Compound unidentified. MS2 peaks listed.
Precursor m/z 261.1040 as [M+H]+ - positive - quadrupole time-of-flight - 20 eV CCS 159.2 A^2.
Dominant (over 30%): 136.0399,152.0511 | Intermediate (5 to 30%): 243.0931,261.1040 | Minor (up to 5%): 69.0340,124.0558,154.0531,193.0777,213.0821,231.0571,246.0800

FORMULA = C14H13FN2O2
SMILES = Cc1ccc(F)cc1NC(=O)c1cc(C2CC2)on1
